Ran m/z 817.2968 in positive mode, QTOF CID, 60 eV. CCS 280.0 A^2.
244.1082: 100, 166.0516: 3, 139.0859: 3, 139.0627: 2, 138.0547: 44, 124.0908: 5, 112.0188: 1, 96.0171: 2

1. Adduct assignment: [2M+H]+
2. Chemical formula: C21H20N4O5
3. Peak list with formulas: 244.1082 C13H14N3O2+, 138.0547 C7H8NO2+
4. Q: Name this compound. N-(4-{2-[(furan-3-yl)formamido]propanamido}-2-methoxyphenyl)pyridine-3-carboxamide
5. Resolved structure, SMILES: COc1cc(NC(=O)C(C)NC(=O)c2ccoc2)ccc1NC(=O)c1cccnc1
